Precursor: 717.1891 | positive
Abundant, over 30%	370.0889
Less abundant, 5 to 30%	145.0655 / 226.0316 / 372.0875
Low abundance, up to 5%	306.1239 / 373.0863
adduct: [2M+Na]+
formula: C18H18FNO3S
rdbe: 10
smiles: Cc1ccc(CS(=O)(=O)NC(C)c2cc3ccccc3o2)c(F)c1
instrument: Bruker timsTOF Pro 2
collision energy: 40 eV
ccs: 252.2
